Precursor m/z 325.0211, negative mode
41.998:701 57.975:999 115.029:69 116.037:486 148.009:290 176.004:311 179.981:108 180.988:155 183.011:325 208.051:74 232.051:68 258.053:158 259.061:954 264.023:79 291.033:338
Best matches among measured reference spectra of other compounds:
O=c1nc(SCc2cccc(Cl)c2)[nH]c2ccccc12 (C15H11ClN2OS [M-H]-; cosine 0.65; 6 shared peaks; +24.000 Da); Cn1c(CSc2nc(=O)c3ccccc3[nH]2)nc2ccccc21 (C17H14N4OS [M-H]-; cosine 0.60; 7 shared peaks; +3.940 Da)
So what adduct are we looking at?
[M-H]-
Possible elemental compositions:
C9H13Cl2FN6S (+0.1 ppm), C15H10N4OS2 (-3.8 ppm), C7H12ClFN8S2 (-4.6 ppm), C10H15Cl2F3O4 (-4.8 ppm); 58 CHNOPSFCl formulas within 5 ppm
Give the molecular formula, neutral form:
C15H10N4OS2
Do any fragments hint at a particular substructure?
41.998 = cyanate
Deduced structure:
O=c1nc(SCc2cccc3nsnc23)[nH]c2ccccc12
Which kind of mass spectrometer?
Orbitrap ID-X
Collision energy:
NCE 60%
